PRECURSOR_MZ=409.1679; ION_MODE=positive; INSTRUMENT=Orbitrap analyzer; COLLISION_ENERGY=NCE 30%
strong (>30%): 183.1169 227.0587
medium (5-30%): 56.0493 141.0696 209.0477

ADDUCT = [M+H]+
NEUTRAL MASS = 408.1605
FORMULA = C24H25ClN2O2
PRECURSOR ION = C24H26ClN2O2+
FRAGMENTS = 227.0587 C10H12ClN2O2+, 209.0477 C10H10ClN2O+, 183.1169 C14H15+, 141.0696 C11H9+, 56.0493 C3H6N+
SMILES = CC(C)(Cc1ccc2ccccc2c1)NCC(O)COc1cccc(Cl)c1C#N
